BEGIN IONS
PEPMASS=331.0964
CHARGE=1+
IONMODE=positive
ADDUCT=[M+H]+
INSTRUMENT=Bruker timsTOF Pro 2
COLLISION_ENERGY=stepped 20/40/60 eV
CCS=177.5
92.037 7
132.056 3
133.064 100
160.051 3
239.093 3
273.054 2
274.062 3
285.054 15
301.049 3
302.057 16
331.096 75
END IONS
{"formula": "C16H15ClN4O2", "fragments": "302.057 C14H11ClN4O2+; 301.049 C14H10ClN4O2+; 285.054 C14H10ClN4O+; 132.056 C7H6N3+", "groups": "amide; benzene ring; pyridine; imidazole; aryl chloride", "smiles": "CCOc1c(Cl)cccc1NC(=O)c1cnc2[nH]c(C)nc2c1"}
